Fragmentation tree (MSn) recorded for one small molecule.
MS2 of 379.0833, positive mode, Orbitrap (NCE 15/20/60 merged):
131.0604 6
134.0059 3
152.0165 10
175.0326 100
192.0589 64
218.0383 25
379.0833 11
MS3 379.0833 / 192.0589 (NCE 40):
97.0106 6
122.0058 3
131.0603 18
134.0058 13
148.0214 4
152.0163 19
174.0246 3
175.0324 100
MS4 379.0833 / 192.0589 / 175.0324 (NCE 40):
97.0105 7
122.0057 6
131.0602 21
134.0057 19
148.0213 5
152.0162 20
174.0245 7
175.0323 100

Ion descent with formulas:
C17H14F3N4OS+, minus C8H4F3NO gives C9H10N3S+, minus H3N gives C9H7N2S+
Question: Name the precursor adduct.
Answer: [M+H]+
Question: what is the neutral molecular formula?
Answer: C17H13F3N4OS
Question: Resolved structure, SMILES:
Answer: O=C(NCc1nccnc1-c1ccsc1)Nc1ccc(C(F)(F)F)cc1
